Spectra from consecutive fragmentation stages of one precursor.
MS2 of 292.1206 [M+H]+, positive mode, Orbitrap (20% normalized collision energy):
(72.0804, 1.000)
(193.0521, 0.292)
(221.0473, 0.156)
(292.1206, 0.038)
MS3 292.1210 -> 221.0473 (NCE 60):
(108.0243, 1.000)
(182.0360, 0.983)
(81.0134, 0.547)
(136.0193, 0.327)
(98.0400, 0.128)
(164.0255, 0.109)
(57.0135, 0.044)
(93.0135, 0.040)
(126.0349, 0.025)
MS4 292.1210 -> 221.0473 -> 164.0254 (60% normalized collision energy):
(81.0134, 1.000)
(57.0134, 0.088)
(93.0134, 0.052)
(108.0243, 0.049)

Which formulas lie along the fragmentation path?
C13H15FN5O2+ -(C4H9N)-> C9H6FN4O2+ -(C2H3NO)-> C7H3FN3O+
1. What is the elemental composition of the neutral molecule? C13H14FN5O2
2. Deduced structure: O=C(NCC(=O)N1CCCC1)c1cc(F)cc2n[nH]nc12
